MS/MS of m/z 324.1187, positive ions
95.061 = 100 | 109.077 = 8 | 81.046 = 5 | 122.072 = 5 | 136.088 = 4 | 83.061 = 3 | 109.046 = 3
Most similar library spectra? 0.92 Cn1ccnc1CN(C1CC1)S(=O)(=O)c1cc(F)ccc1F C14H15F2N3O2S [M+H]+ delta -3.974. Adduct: [M+H]+. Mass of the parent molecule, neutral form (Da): 323.1104. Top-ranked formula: C15H18FN3O2S. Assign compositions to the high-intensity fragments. 122.072 C6H8N3+, 109.046 C7H6F+, 83.061 C4H7N2+. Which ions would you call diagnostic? 109.046 = fluorobenzyl. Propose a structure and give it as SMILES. Cn1ccnc1CN(C1CC1)S(=O)(=O)c1ccc(F)cc1C. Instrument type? Bruker timsTOF Pro 2. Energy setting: 60 eV. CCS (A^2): 167.7.
